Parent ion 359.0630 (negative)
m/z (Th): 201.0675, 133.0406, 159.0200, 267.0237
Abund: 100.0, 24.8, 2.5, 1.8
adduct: [M-H]-
formula: C18H17ClN2O2S
smiles: CSc1ccc(Cl)c(C(=O)Nc2cccc(NC(=O)C3CC3)c2)c1
instrument: Bruker timsTOF Pro 2
collision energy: 40 eV
ccs: 192.0
